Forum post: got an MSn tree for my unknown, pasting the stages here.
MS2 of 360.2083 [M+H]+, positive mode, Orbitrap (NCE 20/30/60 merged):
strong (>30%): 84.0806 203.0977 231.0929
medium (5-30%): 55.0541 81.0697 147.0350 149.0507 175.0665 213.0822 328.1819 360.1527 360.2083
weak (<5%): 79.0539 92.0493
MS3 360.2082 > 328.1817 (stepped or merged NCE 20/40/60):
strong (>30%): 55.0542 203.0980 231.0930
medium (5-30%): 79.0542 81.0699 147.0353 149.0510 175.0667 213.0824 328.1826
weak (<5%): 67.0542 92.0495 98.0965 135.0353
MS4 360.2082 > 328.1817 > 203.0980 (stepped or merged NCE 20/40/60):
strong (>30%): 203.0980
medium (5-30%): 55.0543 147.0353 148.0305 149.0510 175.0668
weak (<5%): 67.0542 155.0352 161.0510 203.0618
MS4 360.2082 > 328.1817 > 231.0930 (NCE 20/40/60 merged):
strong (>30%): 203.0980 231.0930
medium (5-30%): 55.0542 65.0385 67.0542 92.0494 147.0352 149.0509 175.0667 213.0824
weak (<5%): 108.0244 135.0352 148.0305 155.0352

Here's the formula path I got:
C20H27FN3O2+ -(CH4O)-> C19H23FN3O+ -(C7H11NO)-> C12H12FN2+
C20H27FN3O2+ -(CH4O)-> C19H23FN3O+ -(C6H11N)-> C13H12FN2O+
1. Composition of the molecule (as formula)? C20H26FN3O2
2. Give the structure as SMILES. COC1CCCC1CNC(=O)C1CCN(c2ccc(C#N)cc2F)CC1
